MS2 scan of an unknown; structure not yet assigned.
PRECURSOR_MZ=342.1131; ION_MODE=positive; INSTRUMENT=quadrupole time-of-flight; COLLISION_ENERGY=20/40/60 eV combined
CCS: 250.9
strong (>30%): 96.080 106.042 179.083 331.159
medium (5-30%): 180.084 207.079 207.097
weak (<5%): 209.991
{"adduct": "[M+H]+", "neutral_mass": "341.1045", "precursor_ion": "C14H20N3O5S+", "fragments": "207.079 C7H15N2O3S+, 179.083 C9H11N2O2+, 96.080 C6H10N+", "formula": "C14H19N3O5S", "rdbe": "7", "groups": "amide, sulfone, methoxy, pyridine", "smiles": "COc1ncccc1C(=O)NC(C)C(=O)N1CCS(=O)(=O)CC1"}
